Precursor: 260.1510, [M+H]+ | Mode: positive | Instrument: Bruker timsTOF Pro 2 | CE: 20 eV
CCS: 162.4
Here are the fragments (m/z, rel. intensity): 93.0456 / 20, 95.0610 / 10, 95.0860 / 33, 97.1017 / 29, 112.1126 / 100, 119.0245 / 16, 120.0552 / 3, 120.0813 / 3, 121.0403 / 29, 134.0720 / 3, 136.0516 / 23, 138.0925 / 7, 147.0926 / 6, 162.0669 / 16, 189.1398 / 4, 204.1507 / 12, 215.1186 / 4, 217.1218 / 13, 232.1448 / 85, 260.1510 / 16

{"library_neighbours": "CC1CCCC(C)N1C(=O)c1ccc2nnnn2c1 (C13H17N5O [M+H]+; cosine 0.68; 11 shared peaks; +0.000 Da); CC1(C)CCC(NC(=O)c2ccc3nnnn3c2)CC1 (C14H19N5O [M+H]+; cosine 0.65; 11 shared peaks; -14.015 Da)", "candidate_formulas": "C13H17N5O (+1.6 ppm), C11H22N3O2P (-4.8 ppm), C12H22ClN3O (-5.5 ppm), C12H21NO5 (+6.8 ppm), C7H19F2N5O3 (-7.2 ppm); 8 CHNOPSFCl formulas within 10 ppm", "formula": "C13H17N5O", "rdbe": "8", "smiles": "CC1CCC(C)(C)N1C(=O)c1ccc2nnnn2c1"}
